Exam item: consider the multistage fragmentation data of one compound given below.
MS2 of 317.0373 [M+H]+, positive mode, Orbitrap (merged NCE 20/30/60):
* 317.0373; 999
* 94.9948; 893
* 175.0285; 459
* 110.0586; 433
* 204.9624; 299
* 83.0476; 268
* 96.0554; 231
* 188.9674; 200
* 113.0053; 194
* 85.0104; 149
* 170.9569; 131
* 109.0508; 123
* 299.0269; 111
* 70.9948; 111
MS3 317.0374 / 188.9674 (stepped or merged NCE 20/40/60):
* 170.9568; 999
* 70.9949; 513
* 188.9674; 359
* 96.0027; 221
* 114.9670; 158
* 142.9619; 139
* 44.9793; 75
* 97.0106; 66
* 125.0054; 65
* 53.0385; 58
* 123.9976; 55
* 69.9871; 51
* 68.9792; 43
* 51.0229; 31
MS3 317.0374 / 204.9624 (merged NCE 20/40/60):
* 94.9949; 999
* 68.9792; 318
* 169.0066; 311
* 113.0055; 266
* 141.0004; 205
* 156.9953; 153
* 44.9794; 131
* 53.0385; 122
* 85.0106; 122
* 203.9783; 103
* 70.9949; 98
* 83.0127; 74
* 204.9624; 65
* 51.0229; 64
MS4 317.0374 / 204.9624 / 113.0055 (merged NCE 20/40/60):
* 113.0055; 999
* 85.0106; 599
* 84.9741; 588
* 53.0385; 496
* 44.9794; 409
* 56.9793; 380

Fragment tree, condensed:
C10H13N4O4S2+, minus C4H8N4O gives C6H5O3S2+
C10H13N4O4S2+, minus C4H8N4 gives C6H5O4S2+, minus CO3S gives C5H5OS+
What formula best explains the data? C10H12N4O4S2. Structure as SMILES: Cc1cc(S(=O)(=O)NCCc2ncn[nH]2)sc1C(=O)O.
